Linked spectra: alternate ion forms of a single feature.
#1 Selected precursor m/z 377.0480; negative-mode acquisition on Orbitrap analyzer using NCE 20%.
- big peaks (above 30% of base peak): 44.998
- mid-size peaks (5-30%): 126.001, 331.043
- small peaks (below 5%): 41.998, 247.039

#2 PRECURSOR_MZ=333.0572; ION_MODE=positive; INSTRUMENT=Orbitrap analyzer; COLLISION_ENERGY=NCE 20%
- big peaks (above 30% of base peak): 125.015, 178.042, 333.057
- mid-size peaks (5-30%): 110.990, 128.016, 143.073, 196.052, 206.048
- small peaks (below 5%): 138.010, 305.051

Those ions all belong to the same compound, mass 332.0498 from 377.0480 as [M+HCOO]-, 332.0499 from 333.0572 as [M+H]+.
Elemental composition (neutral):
C15H13ClN4OS
Note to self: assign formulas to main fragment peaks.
from the [M+HCOO]- precursor, 331.043 C15H12ClN4OS-, 126.001 C5H4NOS-
2D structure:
O=C(NCc1cn(Cc2ccccc2Cl)nn1)c1cccs1
